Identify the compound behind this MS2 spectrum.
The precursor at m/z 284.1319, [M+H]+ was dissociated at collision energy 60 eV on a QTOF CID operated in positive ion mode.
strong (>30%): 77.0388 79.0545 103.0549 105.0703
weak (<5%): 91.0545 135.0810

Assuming [M+H]+, what neutral mass results? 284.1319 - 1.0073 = 283.1246 Da.
Of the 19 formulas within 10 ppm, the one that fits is C14H21NO3S (+1.4 ppm, RDBE 5).
With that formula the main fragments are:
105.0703 C8H9+, loss of C6H13NO3S
103.0549 C8H7+, loss of C6H15NO3S
91.0545 C7H7+, loss of C7H15NO3S; benzyl/tropylium
79.0545 C6H7+, loss of C8H15NO3S
77.0388 C6H5+, loss of C8H17NO3S; phenyl
Substructures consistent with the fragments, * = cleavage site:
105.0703 *Cc1cc(C)ccc1*
103.0549 *Cc1cc(C)ccc1*
91.0545 *c1ccc(C)cc1*
Pretty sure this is 3-{[(2-methoxy-5-methylphenyl)methyl](methyl)amino}-1lambda6-thiolane-1,1-dione, C14H21NO3S, SMILES O=S1(=O)CCC(N(C)Cc2cc(C)ccc2OC)C1.
